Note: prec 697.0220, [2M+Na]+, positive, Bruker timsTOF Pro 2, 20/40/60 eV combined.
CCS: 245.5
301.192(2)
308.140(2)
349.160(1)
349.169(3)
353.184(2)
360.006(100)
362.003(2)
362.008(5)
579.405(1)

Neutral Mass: 337.0167
Formula: C11H10F3N3O2S2
Precursor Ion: C22H20F6N6NaO4S4+
